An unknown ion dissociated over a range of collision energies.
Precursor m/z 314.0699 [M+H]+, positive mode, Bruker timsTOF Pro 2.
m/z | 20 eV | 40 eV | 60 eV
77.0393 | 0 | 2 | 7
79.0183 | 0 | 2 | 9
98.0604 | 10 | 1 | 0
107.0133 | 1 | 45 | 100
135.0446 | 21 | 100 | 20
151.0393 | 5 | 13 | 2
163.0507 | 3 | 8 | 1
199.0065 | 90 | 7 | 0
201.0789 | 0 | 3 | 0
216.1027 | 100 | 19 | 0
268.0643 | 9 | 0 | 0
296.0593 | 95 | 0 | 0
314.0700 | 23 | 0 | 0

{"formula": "C13H15NO6S", "smiles": "O=C(O)C1CCN(S(=O)(=O)c2ccc3c(c2)OCCO3)C1"}
